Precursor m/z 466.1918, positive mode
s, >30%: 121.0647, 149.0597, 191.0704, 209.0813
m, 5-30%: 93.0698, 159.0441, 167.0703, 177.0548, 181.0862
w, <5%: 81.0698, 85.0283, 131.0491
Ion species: [M+NH4]+
Elemental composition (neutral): C19H28O12
Rings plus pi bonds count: 6
Chemical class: Prenol lipids / Terpene glycosides
Metabolite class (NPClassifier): Terpenoids; Monoterpenoids
Q: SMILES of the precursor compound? COC(=O)C1=COC(OC2OC(CO)C(O)C(O)C2O)C2C1C(O)CC2(C)OC(C)=O
Substance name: 8-O-Acetyl shanzhiside methyl ester
Which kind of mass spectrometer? Orbitrap ID-X
Which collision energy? merged NCE 15/20/60
